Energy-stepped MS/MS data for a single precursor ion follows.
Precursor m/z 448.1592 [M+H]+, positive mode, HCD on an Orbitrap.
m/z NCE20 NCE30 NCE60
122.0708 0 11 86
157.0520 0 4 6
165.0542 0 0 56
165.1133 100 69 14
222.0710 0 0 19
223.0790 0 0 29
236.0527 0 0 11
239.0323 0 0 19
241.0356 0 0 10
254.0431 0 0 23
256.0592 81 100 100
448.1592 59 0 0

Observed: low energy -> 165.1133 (C8H13N4+) base peak; high energy -> 256.0592 (C15H11FNS+) base peak.
Anyone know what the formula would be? C24H22FN5OS. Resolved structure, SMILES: O=C(Cc1c(Sc2cccc(F)c2)[nH]c2ccccc12)N1CCN(c2ncccn2)CC1. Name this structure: 2-{2-[(3-FLUOROPHENYL)SULFANYL]-1H-INDOL-3-YL}-1-[4-(PYRIMIDIN-2-YL)PIPERAZIN-1-YL]ETHAN-1-ONE.
